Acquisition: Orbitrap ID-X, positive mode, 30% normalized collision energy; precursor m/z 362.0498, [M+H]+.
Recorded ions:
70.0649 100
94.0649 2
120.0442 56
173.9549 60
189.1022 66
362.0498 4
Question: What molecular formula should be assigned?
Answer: C16H16BrN3O2
Question: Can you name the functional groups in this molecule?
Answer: amide, pyridine, pyrrolidine, aryl bromide
Question: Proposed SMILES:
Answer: O=C(Cc1cccnc1)N1CCC(Oc2ccncc2Br)C1
